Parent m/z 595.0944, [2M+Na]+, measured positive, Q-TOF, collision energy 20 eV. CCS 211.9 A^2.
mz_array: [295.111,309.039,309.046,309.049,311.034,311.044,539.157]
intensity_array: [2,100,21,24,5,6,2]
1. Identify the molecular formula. C13H10N4O2S
